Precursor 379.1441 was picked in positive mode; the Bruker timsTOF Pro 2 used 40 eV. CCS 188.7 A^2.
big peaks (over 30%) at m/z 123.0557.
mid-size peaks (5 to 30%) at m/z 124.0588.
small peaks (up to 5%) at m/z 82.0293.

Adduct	[M+H]+
Neutral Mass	378.1362
Candidate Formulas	C17H19F5N2O2 (+0.4 ppm), C17H22N4O4S (+1.7 ppm), C19H20F2N2O4 (-6.1 ppm), C16H27Cl2F3O2 (+7.4 ppm), C14H24Cl2N6O2 (+8.1 ppm); 123 CHNOPSFCl formulas within 10 ppm
Formula	C17H22N4O4S
Precursor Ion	C17H23N4O4S+
Fragments	123.0557 C6H7N2O+
Rdbe	9
Smiles	COc1ccc(S(=O)(=O)N2CCN(C(=O)c3cnn(C)c3C)CC2)cc1
Name	1-(1,5-dimethyl-1H-pyrazole-4-carbonyl)-4-(4-methoxybenzenesulfonyl)piperazine
